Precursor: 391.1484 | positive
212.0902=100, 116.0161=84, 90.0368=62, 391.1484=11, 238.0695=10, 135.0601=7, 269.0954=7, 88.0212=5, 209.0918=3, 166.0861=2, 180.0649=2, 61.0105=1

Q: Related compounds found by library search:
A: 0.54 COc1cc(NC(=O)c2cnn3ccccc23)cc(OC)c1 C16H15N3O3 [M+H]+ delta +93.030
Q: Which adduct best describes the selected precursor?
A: [M+H]+
Q: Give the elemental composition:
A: C20H23FN2O3S
Q: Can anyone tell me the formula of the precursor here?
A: C20H24FN2O3S+
Q: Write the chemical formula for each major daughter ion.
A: 238.0695 C12H13FNOS+; 212.0902 C11H15FNS+; 135.0601 C9H8F+; 116.0161 C4H6NOS+; 90.0368 C3H8NS+
Q: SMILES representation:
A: COc1ccc(NC(=O)N2CCSC(c3ccccc3F)CC2)cc1OC
Q: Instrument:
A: Orbitrap ID-X
Q: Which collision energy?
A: 20% (normalized)
